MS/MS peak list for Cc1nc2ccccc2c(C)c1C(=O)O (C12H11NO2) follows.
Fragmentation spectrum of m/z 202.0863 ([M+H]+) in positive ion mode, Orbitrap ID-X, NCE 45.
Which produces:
184.0757 ... 100 C12H10NO+
156.0807 ... 91 C11H10N+
129.0698 ... 76
202.0863 ... 33 C12H12NO2+
158.0964 ... 16 C11H12N+
128.0621 ... 14
155.0731 ... 5 C11H9N+
160.0757 ... 3 C10H10NO+
